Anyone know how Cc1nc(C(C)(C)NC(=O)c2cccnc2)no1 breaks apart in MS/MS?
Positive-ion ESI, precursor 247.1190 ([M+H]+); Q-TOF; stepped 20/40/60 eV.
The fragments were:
m/z:
78.0348 79.0423 80.0503 106.0295 120.0452 120.0695 122.0609 123.0563 146.0612 148.0639 163.0875 247.1195
relative abundance:
23 8 17 33 5 5 10 36 9 18 100 61
